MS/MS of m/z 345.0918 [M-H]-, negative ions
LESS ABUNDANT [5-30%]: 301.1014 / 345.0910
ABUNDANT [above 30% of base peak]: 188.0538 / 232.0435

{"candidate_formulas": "C17H18N2O4S (+1.0 ppm), C12H13F3N6O3 (-3.0 ppm), C10H12F6N6O (+4.0 ppm), C14H17ClF2N4O2 (-5.0 ppm), C10H21ClFN4O4P (+5.1 ppm); 93 CHNOPSFCl formulas within 10 ppm", "formula": "C17H18N2O4S", "fragments": "301.1014 C16H17N2O2S-, 188.0538 C11H10NS-", "name": "4-[2-(2-phenylethyl)-1,3-thiazole-4-carbonyl]morpholine-3-carboxylic acid", "smiles": "c1ccc(CCc2nc(C(=O)N3CCOCC3C(=O)O)cs2)cc1", "instrument": "Bruker timsTOF Pro 2", "collision_energy": "20 eV", "ccs": "182.9"}
